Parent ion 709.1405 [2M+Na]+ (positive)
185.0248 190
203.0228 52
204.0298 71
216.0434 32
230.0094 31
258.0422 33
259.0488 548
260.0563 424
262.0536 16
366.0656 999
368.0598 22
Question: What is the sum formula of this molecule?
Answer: C14H18ClN3O3S
Question: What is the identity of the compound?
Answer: N-(5-chloro-1-methyl-1H-1,3-benzodiazol-2-yl)-2-(propane-2-sulfonyl)propanamide
Question: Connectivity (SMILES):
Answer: CC(C)S(=O)(=O)C(C)C(=O)Nc1nc2cc(Cl)ccc2n1C
Question: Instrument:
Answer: Bruker timsTOF Pro 2
Question: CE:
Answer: 60 eV
Question: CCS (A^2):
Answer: 239.3
